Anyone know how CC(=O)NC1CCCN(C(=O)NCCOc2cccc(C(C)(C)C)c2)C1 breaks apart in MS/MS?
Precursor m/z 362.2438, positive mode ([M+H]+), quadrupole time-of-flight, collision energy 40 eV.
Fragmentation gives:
169.0975|100 C8H13N2O2+, 84.0812|98 C5H10N+, 127.0870|71 C6H11N2O+, 126.0918|39 C7H12NO+, 143.1183|28 C7H15N2O+, 212.1395|24 C10H18N3O2+, 153.1026|11 C8H13N2O+, 128.0712|5 C6H10NO2+
Ion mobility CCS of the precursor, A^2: 195.1
